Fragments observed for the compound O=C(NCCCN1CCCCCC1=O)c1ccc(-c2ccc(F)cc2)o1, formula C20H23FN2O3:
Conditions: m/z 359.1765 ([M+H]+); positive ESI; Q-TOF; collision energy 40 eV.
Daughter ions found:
big peaks (> 30 %): 154.1232, 189.0352, 126.0918, 98.0968 | mid-size peaks (5–30 %): 246.0923, 133.0453, 197.1287, 153.1390
